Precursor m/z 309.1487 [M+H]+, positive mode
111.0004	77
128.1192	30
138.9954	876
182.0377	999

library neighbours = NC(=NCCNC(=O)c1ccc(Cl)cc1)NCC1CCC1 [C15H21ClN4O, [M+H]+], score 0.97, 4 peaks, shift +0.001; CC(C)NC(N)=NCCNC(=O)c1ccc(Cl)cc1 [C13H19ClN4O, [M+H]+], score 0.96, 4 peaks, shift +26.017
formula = C15H21ClN4O
rdbe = 7
smiles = NC(=NCCNC(=O)c1ccc(Cl)cc1)NCCC1CC1
instrument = Bruker timsTOF Pro 2
collision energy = 40 eV
ccs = 181.0
